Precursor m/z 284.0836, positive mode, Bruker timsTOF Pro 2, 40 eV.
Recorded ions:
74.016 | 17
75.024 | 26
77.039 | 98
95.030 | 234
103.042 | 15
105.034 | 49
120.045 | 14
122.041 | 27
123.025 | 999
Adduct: [M+H]+
Formula: C15H10FN3O2
Smiles: O=C(Nc1nonc1-c1ccccc1)c1ccccc1F
